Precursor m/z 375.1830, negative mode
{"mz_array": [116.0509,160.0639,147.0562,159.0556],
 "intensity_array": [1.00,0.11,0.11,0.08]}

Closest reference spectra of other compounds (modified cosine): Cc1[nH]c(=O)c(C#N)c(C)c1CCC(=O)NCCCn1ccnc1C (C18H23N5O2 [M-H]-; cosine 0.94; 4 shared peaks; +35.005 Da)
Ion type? [M-H]-
Candidate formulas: C22H24N4O2 (+0.9 ppm), C12H31ClFN6O2P (-4.2 ppm), C16H26F2N4O4 (-5.1 ppm); 70 CHNOPSFCl formulas within 10 ppm
Elemental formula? C22H24N4O2
Structure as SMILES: Cc1[nH]c(=O)c(C#N)c(C)c1CCC(=O)NCCCn1ccc2ccccc21
Instrument: Bruker timsTOF Pro 2
CE: 60 eV
Collision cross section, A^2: 191.1
